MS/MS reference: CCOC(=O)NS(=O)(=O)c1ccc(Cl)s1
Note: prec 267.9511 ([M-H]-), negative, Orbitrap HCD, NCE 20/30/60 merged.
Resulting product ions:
267.9501; 100 = C7H7ClNO4S2- | 221.9083; 38 = C5HClNO3S2- | 195.9290; 28 = C4H3ClNO2S2- | 185.9317; 53 = C5NO3S2- | 159.9524; 19 = C4H2NO2S2- | 105.9750; 92 | 94.9829; 5 | 93.9750; 4 | 80.9798; 14 = C4HS- | 77.9649; 9 = NO2S- | 41.9980; 4 = CNO-
